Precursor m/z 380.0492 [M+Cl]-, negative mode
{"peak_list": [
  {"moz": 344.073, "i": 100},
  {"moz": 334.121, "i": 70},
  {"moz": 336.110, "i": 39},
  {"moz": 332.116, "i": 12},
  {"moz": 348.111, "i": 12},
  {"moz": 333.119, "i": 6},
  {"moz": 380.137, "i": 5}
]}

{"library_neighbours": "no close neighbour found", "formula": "C15H20ClNO4S", "fragments": "344.073 C15H19ClNO4S-", "neutral_losses": "ClH (hydrogen chloride) to 344.073", "name": "3-[1-(5-chloro-2-methylbenzenesulfonyl)piperidin-3-yl]propanoic acid", "smiles": "C1(CCC(=O)O)CCCN(S(=O)(=O)c2cc(Cl)ccc2C)C1", "instrument": "Orbitrap ID-X", "collision_energy": "NCE 20%"}
